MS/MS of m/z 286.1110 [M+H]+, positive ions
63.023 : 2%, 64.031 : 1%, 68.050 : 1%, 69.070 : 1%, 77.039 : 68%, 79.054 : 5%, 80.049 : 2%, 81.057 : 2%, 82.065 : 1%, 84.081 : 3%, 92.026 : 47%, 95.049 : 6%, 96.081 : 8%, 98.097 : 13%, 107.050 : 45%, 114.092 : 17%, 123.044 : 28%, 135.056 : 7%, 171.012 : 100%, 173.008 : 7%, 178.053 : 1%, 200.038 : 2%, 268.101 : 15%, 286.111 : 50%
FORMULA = C13H19NO4S
RDBE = 5
SMILES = COc1ccc(S(=O)(=O)N2CC(C)C(CO)C2)cc1
NAME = [(3S,4S)-1-(4-methoxybenzenesulfonyl)-4-methylpyrrolidin-3-yl]methanol
INSTRUMENT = Bruker timsTOF Pro 2
COLLISION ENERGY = 20/40/60 eV combined
CCS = 159.8
